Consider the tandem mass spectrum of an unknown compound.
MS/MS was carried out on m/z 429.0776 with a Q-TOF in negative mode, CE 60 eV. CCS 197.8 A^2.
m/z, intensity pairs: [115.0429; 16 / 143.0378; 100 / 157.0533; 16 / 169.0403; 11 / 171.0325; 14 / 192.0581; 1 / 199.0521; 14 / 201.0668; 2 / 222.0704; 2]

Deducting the [M-H]- adduct from the precursor gives 429.0776 + 1.0073 = 430.0849 Da.
Neutral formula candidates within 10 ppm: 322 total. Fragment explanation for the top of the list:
C15H13F3N6O6 0.0 ppm, 100%
C21H20ClN2O4P -0.1 ppm, 100%
C21H14N6O3S +0.2 ppm, 100%
C22H20Cl2N2O3 -0.5 ppm, 100%
C21H11F5N4O -1.0 ppm, 100%
Coverage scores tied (C22H20Cl2N2O3, C15H13F3N6O6); formula set to C22H20Cl2N2O3 (-0.5 ppm, RDBE 13).
Consistent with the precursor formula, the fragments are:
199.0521 C11H7N2O2-, loss of C11H12Cl2O
169.0403 C10H5N2O-, loss of C12H14Cl2O2
115.0429 C8H5N-, loss of C14H14Cl2NO3
Likely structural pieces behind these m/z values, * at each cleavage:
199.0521 *CNC(=O)c1c[nH]c2ccccc2c1=O
Conclusion: N-{[4-(2,4-dichlorophenyl)oxan-4-yl]methyl}-4-oxo-1,4-dihydroquinoline-3-carboxamide, C22H20Cl2N2O3, O=C(NCC1(c2ccc(Cl)cc2Cl)CCOCC1)c1c[nH]c2ccccc2c1=O.
